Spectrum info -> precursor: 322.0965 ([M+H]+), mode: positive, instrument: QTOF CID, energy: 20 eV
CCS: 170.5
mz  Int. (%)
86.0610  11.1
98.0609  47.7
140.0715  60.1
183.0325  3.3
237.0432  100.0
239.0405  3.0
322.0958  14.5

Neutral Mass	321.0880
Formula	C15H16ClN3O3
Smiles	COc1c(Cl)cccc1-c1noc(CCN2CCCC2=O)n1
Name	1-{2-[3-(3-chloro-2-methoxyphenyl)-1,2,4-oxadiazol-5-yl]ethyl}pyrrolidin-2-one
